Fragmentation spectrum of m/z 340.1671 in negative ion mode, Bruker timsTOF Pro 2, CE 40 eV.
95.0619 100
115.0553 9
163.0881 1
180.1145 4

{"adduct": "[M-H]-", "formula": "C19H23N3O3", "smiles": "Cc1cc(C)n(C(C)CC(=O)NC2CC(C(=O)O)c3ccccc32)n1"}
